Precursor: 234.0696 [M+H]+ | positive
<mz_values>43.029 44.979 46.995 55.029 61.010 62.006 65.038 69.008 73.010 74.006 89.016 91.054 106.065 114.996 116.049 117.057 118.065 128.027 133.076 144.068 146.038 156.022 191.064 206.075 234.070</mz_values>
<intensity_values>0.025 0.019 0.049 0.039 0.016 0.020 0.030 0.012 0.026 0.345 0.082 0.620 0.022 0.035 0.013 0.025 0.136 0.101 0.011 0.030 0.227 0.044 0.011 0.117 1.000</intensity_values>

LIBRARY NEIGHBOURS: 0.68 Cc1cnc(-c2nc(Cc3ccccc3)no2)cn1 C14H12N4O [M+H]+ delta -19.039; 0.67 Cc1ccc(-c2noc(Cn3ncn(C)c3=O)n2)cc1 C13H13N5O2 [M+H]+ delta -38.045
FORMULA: C11H11N3OS
FRAGMENTS: 206.075 C10H12N3S+, 128.027 C4H6N3S+, 91.054 C7H7+
DIAGNOSTIC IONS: 91.054 = benzyl/tropylium
SMILES: CSc1nc(=O)c(Cc2ccccc2)n[nH]1
NAME: 6-Benzyl-3-(methylsulfanyl)-1,2,4-triazin-5(2H)-one
INSTRUMENT: Orbitrap ID-X
COLLISION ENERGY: merged NCE 20/30/60
